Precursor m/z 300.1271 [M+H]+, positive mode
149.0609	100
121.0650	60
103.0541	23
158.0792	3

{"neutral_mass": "299.1191", "formula": "C14H21NO4S", "rdbe": "5", "smiles": "C(C(C)(C)C)S(=O)(=O)NCc1ccc(C(=O)O)c(C)c1", "instrument": "Bruker timsTOF Pro 2", "collision_energy": "40 eV", "ccs": "176.0"}
